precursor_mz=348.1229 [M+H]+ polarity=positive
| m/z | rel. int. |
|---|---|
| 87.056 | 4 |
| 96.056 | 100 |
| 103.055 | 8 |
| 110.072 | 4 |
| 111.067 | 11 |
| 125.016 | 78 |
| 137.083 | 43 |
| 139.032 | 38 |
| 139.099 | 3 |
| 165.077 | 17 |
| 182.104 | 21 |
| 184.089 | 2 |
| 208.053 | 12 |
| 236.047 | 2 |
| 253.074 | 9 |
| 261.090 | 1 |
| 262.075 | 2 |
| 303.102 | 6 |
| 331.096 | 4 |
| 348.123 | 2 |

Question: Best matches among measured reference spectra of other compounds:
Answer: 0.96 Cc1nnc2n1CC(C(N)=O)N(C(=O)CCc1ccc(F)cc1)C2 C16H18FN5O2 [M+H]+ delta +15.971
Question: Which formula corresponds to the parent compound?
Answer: C16H18ClN5O2
Question: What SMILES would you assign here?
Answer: Cc1nnc2n1CC(C(N)=O)N(C(=O)CCc1ccc(Cl)cc1)C2
Question: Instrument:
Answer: Bruker timsTOF Pro 2
Question: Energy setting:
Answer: 40 eV
Question: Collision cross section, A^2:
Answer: 169.3
